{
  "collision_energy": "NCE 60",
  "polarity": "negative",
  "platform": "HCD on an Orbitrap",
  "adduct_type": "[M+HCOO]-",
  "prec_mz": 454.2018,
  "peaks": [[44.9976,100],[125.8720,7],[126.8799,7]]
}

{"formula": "C20H31N3O4S", "smiles": "C1CC(CNC(=O)NCc2ccc(OC)c(OC)c2)(N2CCOCC2)CCS1"}
